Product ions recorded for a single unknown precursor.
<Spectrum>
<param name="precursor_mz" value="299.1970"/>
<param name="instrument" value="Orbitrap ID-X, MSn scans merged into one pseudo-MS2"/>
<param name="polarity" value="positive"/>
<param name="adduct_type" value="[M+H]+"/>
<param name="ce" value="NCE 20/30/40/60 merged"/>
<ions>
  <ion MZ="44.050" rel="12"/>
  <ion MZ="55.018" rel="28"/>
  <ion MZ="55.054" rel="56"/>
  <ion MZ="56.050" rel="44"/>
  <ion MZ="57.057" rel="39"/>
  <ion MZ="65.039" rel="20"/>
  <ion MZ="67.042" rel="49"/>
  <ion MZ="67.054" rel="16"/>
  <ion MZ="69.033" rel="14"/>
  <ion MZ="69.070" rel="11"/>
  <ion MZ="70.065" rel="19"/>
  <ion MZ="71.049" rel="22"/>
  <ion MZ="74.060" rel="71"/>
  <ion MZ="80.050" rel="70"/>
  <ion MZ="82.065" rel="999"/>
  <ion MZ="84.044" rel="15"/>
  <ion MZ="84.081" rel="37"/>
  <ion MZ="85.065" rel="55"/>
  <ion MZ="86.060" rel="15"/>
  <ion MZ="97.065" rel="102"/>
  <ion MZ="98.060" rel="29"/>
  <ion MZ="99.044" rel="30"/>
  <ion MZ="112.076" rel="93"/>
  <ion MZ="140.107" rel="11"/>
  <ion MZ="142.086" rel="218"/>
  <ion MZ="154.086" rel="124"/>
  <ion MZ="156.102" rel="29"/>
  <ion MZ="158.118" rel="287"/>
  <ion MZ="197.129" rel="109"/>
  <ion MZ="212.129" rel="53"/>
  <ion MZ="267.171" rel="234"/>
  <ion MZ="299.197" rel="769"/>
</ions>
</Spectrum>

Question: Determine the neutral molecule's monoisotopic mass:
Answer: 298.1893
Question: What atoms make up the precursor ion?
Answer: C15H27N2O4+
Question: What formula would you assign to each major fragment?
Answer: 267.171 C14H23N2O3+, 158.118 C8H16NO2+, 154.086 C8H12NO2+, 142.086 C7H12NO2+, 82.065 C5H8N+
Question: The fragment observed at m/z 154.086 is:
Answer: C8H12NO2+
Question: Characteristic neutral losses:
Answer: CH4O (methanol) to 267.171
Question: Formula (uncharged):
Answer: C15H26N2O4
Question: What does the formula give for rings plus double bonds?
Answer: 4
Question: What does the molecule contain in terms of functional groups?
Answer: amide, piperidine, morpholine
Question: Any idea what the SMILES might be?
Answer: CON1CCC(C(=O)N2CCOC(C3CCCO3)C2)CC1
